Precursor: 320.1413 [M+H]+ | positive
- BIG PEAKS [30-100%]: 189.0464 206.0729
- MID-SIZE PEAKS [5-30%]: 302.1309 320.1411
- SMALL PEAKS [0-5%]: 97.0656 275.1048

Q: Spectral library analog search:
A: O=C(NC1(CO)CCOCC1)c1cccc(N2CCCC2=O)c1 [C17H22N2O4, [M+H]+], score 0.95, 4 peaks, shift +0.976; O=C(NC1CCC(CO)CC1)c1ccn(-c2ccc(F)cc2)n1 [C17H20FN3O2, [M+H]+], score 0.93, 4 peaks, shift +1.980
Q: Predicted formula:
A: C16H18FN3O3
Q: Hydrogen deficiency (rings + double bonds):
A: 9
Q: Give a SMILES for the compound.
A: O=C(NC1(CO)CCOCC1)c1ccn(-c2cccc(F)c2)n1
Q: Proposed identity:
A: 1-(3-fluorophenyl)-N-[4-(hydroxymethyl)oxan-4-yl]-1H-pyrazole-3-carboxamide
Q: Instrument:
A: Bruker timsTOF Pro 2
Q: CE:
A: 20 eV
